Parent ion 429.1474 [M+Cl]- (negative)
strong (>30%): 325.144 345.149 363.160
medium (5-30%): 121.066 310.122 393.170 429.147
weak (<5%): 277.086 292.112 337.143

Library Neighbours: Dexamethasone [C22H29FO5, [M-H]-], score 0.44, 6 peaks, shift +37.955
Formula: C21H27FO6
Precursor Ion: C21H27ClFO6-
Neutral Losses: ClH (hydrogen chloride) to 393.170
Class: Hydroxysteroids
Name: triamcinolone
Smiles: CC12C=CC(=O)C=C1CCC1C3CC(O)C(O)(C(=O)CO)C3(C)CC(O)C12F
Instrument: Orbitrap ID-X
Collision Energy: stepped or merged NCE 20/30/60
